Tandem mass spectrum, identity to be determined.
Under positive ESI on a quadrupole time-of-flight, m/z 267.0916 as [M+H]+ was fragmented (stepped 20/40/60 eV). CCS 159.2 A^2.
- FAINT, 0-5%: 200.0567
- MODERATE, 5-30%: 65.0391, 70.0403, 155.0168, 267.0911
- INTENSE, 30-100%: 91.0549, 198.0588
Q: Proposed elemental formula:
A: C11H14N4O2S
Q: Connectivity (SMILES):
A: Cc1ccc(S(=O)(=O)NCCn2cncn2)cc1
